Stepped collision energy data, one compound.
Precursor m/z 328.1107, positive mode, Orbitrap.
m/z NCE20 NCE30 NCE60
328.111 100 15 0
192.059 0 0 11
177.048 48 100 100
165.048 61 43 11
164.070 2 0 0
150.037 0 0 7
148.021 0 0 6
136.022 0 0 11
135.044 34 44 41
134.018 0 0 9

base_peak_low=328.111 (C17H18N3O2S+); base_peak_high=177.048 (C9H9N2S+)
Q: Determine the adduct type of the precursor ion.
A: [M+H]+
Q: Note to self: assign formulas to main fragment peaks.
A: 192.059 C9H10N3S+; 177.048 C9H9N2S+; 165.048 C8H9N2S+; 135.044 C8H7O2+
Q: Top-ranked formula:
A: C17H17N3O2S
Q: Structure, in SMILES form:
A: c1(C(=O)NCc2cc(-c3cccs3)nn2C)ccccc1OC
